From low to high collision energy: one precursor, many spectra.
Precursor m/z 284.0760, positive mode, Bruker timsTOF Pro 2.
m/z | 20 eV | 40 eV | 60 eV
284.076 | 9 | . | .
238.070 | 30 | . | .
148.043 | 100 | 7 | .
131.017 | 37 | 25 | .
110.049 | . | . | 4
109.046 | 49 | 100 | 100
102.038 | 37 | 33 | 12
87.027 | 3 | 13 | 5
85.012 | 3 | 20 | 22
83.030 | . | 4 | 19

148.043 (C5H10NO2S+) rules the low-energy spectrum, and 109.046 (C7H6F+) rules the high-energy one.
adduct: [M+H]+
fragments: 238.070 C12H13FNOS+; 148.043 C5H10NO2S+; 109.046 C7H6F+; 102.038 C4H8NS+; 87.027 C4H7S+
formula: C13H14FNO3S
smiles: O=C(Cc1ccccc1F)NC1(C(=O)O)CCSC1
